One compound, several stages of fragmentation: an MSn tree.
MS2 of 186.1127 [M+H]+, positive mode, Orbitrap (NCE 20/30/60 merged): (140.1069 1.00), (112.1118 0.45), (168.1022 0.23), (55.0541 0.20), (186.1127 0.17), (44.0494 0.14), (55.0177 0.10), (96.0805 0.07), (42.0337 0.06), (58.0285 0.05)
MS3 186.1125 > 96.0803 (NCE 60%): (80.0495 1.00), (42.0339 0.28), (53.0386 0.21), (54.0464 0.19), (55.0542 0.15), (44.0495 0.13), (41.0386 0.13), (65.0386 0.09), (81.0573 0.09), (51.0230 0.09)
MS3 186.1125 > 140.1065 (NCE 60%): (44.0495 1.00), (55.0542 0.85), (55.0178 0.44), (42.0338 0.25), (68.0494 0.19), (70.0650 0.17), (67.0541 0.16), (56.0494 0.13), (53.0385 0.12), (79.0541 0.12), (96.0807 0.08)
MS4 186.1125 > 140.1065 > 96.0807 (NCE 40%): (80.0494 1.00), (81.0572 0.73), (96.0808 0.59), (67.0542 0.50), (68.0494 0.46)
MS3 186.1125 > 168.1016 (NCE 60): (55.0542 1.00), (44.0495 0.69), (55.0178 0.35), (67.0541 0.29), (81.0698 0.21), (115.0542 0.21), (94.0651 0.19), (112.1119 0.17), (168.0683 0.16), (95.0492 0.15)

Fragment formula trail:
C9H16NO3+ -(C3H6O3)-> C6H10N+
C9H16NO3+ -(CH2O2)-> C8H14NO+ -(C2H4O)-> C6H10N+
C9H16NO3+ -(H2O)-> C9H14NO2+
{"formula": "C9H15NO3", "smiles": "O=C(O)CN1CCCCCCC1=O", "name": "2-(2-oxoazocan-1-yl)acetic acid"}
